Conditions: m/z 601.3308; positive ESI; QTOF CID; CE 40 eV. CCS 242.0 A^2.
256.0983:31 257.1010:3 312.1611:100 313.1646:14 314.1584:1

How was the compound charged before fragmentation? [2M+Na]+
Molecular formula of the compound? C14H27NO3S
Which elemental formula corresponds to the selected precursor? C28H54N2NaO6S2+
Equivalents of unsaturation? 2
Compound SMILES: CC(C)(C)S(=O)(=O)CCNC(=O)CC1CCCCC1
